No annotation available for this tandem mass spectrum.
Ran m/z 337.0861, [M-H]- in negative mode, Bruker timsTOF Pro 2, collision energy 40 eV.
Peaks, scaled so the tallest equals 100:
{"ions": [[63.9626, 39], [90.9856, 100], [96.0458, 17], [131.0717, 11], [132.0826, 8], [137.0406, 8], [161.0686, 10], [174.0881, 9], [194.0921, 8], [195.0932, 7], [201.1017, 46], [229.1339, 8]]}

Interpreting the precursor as [M-H]- gives M = 337.0861 + 1.0073, i.e. 338.0934 Da.
Neutral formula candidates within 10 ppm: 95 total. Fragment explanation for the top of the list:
C15H18N2O5S -0.8 ppm, 100%
C11H22F3O4PS +1.6 ppm, 85%
C10H19ClN6O3S +1.7 ppm, 97%
C9H19N6O4PS +2.3 ppm, 100%
C10H18F4N2O4S +3.1 ppm, 94%
Result: C15H18N2O5S (-0.8 ppm, RDBE 8). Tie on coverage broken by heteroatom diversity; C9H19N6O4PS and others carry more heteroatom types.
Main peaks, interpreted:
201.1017 C12H13N2O-, loss of C3H4O4S
132.0826 C9H10N-, loss of C6H7NO5S
96.0458 C5H6NO-, loss of C10H11NO4S
90.9856 C2H3O2S-, loss of C13H14N2O3
63.9626 O2S-, loss of C15H17N2O3
For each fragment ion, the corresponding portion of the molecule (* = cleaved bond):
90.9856 *CCS(*)(=O)=O
Record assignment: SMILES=O=C(O)CN(C(=O)c1cccc(N2CCCS2(=O)=O)c1)C1CC1; formula=C15H18N2O5S
